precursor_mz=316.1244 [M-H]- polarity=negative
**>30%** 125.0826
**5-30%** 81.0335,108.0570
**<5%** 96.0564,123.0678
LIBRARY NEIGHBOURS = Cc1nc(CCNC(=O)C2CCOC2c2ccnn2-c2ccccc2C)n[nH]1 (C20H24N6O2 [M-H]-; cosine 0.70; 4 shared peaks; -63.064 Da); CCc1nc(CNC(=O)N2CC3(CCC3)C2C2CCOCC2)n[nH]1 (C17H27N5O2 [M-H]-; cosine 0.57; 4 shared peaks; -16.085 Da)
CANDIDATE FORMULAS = C16H25Cl2NO (+1.1 ppm), C15H19N5OS (+2.0 ppm), C14H24ClN3OS (-3.7 ppm), C9H21F2N5O3S (-5.2 ppm), C19H21ClFN (-9.4 ppm); 40 CHNOPSFCl formulas within 10 ppm
FORMULA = C15H19N5OS
PRECURSOR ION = C15H18N5OS-
FRAGMENTS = 125.0826 C5H9N4-; 108.0570 C5H6N3-
SMILES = O=C(NCCCc1nc[nH]n1)NC1CCSc2ccccc21
INSTRUMENT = Bruker timsTOF Pro 2
COLLISION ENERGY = 40 eV
CCS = 173.6
